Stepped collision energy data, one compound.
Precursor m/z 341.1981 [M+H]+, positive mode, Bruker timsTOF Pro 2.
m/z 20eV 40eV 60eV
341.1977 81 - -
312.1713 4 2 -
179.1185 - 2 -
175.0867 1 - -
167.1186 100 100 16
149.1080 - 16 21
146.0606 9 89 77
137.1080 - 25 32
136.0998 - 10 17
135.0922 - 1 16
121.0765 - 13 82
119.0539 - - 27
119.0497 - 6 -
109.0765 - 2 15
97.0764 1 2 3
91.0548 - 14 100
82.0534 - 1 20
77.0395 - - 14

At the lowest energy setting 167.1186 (C9H15N2O+) is the base peak; at the highest, 91.0548 (C7H7+) is.
Main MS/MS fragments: 167.1186 C9H15N2O+, 149.1080 C9H13N2+, 146.0606 C9H8NO+, 137.1080 C8H13N2+, 136.0998 C8H12N2+, 135.0922 C8H11N2+, 121.0765 C7H9N2+, 109.0765 C6H9N2+
Write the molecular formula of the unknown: C19H24N4O2
Structure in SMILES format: C1CC(CNCc2ccc(OC)c(C#N)c2)C(c2nccn2CC)O1
